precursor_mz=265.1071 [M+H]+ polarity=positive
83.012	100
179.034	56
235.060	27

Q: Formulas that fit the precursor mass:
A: C10H12F4N4 (+0.1 ppm), C14H16O5 (+0.2 ppm), C9H17ClN4O3 (+3.4 ppm); 11 CHNOPSFCl formulas within 5 ppm
Q: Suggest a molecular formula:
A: C14H16O5
Q: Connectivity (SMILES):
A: COc1cc(C)c2c(OC)c(C)c(=O)oc2c1OC
Q: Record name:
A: 4,7,8-trimethoxy-3,5-dimethylchromen-2-one
Q: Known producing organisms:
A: Leucas inflata, Juniperus sabina
Q: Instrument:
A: Orbitrap ID-X
Q: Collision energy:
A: NCE 60
